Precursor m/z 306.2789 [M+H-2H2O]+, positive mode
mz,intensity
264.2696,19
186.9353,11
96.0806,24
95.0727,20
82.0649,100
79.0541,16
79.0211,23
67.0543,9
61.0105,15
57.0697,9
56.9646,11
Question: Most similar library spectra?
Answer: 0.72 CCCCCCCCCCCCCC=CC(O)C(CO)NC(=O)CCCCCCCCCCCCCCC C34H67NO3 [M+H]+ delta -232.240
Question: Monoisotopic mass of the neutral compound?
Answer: 341.2930
Question: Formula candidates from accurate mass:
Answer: C20H39NO3 (-0.7 ppm)
Question: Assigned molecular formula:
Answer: C20H39NO3
Question: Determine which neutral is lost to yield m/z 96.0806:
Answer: C14H26O
Question: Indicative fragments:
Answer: 264.2696 = d18:1 sphingoid base; 57.0697 = butyl cation
Question: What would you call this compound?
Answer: N-acetylsphingosine
Question: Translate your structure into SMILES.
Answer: CCCCCCCCCCCCCC=CC(O)C(CO)NC(C)=O
Question: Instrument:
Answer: Orbitrap ID-X
Question: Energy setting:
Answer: NCE 60%
